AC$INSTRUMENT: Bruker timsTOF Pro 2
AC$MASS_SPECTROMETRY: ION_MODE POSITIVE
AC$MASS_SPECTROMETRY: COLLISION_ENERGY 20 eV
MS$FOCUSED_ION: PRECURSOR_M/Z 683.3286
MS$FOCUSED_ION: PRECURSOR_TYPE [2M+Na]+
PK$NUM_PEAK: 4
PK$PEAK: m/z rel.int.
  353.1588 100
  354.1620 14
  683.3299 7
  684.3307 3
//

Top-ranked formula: C17H22N4O3. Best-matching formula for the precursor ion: C34H44N8NaO6+. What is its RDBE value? 9.
